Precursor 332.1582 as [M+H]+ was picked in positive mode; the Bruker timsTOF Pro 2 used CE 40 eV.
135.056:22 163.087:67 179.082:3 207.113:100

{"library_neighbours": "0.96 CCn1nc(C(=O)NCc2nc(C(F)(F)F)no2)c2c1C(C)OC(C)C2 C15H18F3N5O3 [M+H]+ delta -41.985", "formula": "C15H20F3N3O2", "smiles": "CCn1nc(C(=O)N2CC(C(F)(F)F)C2)c2c1C(C)OC(C)C2", "name": "rac-1-[(5R,7S)-1-ethyl-5,7-dimethyl-1H,4H,5H,7H-pyrano[3,4-c]pyrazole-3-carbonyl]-3-(trifluoromethyl)azetidine"}
